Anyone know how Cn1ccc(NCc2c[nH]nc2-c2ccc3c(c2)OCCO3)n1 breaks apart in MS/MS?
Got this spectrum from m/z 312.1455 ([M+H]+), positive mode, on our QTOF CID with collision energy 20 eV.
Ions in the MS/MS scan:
peak_mz	norm. int.
110.0722	34
203.0823	100
215.0822	68
